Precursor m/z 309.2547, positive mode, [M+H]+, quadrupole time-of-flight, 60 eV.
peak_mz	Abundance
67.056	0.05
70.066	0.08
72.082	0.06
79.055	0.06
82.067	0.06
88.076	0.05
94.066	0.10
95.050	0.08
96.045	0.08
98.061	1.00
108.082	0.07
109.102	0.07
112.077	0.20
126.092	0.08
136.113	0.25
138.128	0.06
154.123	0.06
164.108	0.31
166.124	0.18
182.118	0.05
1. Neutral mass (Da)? 308.2464
2. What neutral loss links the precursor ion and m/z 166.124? C8H17NO
3. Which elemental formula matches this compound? C18H32N2O2
4. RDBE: 4
5. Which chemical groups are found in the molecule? amide; secondary amine; pyrrolidine
6. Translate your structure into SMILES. CC1(C)CC(NC2CCC(C(=O)N3CCCC3)C2)C(C)(C)O1
